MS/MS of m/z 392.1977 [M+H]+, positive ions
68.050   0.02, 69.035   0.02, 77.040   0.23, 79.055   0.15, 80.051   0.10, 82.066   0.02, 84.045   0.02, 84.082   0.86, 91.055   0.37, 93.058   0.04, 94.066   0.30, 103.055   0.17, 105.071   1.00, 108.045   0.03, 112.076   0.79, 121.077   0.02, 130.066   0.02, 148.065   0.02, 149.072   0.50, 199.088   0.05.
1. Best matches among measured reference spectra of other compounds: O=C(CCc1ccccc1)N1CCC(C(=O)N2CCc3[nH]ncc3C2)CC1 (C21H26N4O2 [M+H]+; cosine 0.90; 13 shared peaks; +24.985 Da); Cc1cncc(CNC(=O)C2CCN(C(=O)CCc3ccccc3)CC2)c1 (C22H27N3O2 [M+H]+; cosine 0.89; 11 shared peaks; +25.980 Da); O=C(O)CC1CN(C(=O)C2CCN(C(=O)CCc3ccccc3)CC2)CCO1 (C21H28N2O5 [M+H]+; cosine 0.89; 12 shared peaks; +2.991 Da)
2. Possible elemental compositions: C23H25N3O3 (+2.1 ppm), C20H29ClF3NO (+3.7 ppm), C11H25F4N9S (+3.7 ppm), C15H32ClF2N3O2S (+8.3 ppm), C20H35Cl2NS (+9.5 ppm); 78 CHNOPSFCl formulas within 10 ppm
3. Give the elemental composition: C23H25N3O3
4. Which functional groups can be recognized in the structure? amide; benzene ring; piperidine
5. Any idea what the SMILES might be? Cc1nc2ccc(NC(=O)C3CCN(C(=O)CCc4ccccc4)CC3)cc2o1
6. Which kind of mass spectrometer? Bruker timsTOF Pro 2
7. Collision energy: 60 eV
8. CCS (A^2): 198.9
